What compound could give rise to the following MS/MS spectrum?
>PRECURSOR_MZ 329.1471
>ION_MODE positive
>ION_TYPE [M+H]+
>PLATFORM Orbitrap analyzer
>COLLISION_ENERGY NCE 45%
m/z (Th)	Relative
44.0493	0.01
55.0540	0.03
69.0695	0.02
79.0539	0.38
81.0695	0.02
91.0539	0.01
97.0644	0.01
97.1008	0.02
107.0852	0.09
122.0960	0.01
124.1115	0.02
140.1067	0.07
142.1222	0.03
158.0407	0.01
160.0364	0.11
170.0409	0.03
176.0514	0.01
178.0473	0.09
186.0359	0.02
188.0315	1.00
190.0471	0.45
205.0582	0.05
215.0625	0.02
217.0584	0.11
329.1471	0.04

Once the [M+H]+ adduct is accounted for, M = 329.1471 - 1.0073 = 328.1398 Da.
Formula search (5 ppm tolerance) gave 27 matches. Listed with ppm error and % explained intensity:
C16H19F3N2O2 -0.1 ppm, 100%
C14H16N8O2 +0.6 ppm, 96%
C13H20N4O6 +4.7 ppm, 93%
No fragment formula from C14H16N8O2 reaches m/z 170.0409, yet C16H19F3N2O2 explains it as C8H6F2NO+.
Formula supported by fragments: C16H19F3N2O2, -0.1 ppm, RDBE 7.
Taking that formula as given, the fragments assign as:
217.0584 C9H8F3N2O+, loss of C7H12O
190.0471 C8H7F3NO+, loss of C8H13NO
188.0315 C8H5F3NO+, loss of C8H15NO
160.0364 C7H5F3N+, loss of C9H15NO2
79.0539 C6H7+, loss of C10H13F3N2O2
These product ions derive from Cc1nc(C(F)(F)F)ccc1C(=O)N1CCC(O)C12CCCC2, molecular formula C16H19F3N2O2.
